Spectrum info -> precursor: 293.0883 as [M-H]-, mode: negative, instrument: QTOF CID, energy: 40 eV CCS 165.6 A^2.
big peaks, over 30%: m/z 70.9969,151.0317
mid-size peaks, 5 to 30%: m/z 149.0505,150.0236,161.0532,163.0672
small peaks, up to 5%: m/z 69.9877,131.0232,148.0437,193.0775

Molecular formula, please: C13H15FN4OS
What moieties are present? amide; aniline nitrogen; benzene ring; aryl fluoride
Structure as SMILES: Cc1nnsc1C(=O)Nc1ccc(F)cc1NC(C)C
